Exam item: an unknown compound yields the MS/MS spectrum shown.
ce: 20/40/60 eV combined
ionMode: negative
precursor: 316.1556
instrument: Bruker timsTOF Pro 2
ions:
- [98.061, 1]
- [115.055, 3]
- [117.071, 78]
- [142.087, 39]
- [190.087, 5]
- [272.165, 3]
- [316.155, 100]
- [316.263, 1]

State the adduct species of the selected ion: [M-H]-
Annotated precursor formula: C18H22NO4-
Which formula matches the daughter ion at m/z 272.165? C17H22NO2-
From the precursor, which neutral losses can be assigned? CO2 (carbon dioxide) to 272.165
What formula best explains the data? C18H23NO4
Substructure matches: carboxylic acid; amide; benzene ring; pyrrolidine
Output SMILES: CC1CC(C(=O)N2CC(C(=O)O)C(c3ccccc3)C2)CCO1
